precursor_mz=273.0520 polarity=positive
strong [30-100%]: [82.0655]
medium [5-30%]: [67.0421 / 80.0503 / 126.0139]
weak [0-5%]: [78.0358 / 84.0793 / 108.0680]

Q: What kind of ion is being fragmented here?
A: [M+H-NH3]+
Q: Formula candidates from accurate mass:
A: C9H18F2NO3PS (-0.1 ppm), C8H14F3N3O3S (+1.6 ppm), C6H14ClF2N7S (+8.6 ppm), C8H20ClN3O2S2 (+9.4 ppm); 44 CHNOPSFCl formulas within 10 ppm
Q: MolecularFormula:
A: C8H14F3N3O3S
Q: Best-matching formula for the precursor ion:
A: C8H12F3N2O3S+
Q: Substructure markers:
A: 84.0793 = tetrahydropyridinium (piperidine type)
Q: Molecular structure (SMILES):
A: C(=O)(NCC(F)(F)F)C1CCN(S(N)(=O)=O)CC1
Q: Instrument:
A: Bruker timsTOF Pro 2
Q: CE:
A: 60 eV
Q: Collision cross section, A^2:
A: 148.8
